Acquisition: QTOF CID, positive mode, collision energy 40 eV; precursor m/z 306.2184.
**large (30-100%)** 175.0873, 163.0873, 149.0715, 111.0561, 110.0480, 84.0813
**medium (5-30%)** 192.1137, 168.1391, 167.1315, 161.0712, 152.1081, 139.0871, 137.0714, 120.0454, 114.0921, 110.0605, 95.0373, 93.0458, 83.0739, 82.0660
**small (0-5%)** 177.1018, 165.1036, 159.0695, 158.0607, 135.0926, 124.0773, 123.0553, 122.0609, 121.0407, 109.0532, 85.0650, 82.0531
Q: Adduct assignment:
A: [M+H]+
Q: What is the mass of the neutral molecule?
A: 305.2103
Q: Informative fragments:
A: 84.0813 = tetrahydropyridinium (piperidine type)
Q: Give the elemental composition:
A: C17H27N3O2
Q: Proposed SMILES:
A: CCOc1ncccc1NC1CCN(C(=O)C(C)(C)C)CC1
